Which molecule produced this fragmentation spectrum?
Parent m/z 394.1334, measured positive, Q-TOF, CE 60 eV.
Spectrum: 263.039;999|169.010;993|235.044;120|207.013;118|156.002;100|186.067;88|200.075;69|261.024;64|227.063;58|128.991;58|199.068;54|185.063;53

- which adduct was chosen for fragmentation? [M+H]+
- Write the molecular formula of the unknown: C19H21ClFN3O3
- What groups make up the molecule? amide; methoxy; benzene ring; pyrrolidine; pyrazole; aryl fluoride; aryl chloride
- 2D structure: COC1CN(C(=O)c2nn(-c3cccc(Cl)c3F)c3c2CCC3)CC1OC
